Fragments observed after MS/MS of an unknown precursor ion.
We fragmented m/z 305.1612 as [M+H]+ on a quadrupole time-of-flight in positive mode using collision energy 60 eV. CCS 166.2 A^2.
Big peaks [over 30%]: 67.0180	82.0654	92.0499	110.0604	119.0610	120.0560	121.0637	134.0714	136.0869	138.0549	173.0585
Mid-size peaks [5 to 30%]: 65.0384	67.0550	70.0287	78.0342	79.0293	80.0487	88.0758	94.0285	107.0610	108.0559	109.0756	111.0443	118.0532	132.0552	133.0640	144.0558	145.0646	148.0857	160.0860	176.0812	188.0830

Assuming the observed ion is [M+H]+, M is 305.1612 - 1.0073 = 304.1539 Da.
Exam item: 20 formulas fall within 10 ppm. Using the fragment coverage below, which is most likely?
C15H20N4O3 +1.3 ppm, 100%
C13H22F2N4S +2.0 ppm, 82%
C9H21N8O2P +4.7 ppm, 89%
C13H17FN8 -6.9 ppm, 93%
C13H19F3N4O +9.3 ppm, 91%
Annotation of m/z 138.0549 as C7H8NO2+ requires C15H20N4O3; C13H17FN8 cannot supply it.
Result: C15H20N4O3 explains the most MS/MS signal at +1.3 ppm, RDBE 8.
Top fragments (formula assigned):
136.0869 C7H10N3+, loss of C8H11NO3
119.0610 C7H7N2+, loss of C8H14N2O3
110.0604 C6H8NO+, loss of C9H13N3O2
92.0499 C6H6N+, loss of C9H15N3O3
82.0654 C5H8N+, loss of C10H13N3O3
Fragment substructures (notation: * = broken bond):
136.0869 *Nc1nccnc1C1CC1
119.0610 *c1nccnc1C1CC1
110.0604 *CCN1CC(*)CC1=O
Identity: N-(3-cyclopropylpyrazin-2-yl)-1-(2-methoxyethyl)-5-oxopyrrolidine-3-carboxamide, C15H20N4O3, structure COCCN1CC(C(=O)Nc2nccnc2C2CC2)CC1=O.
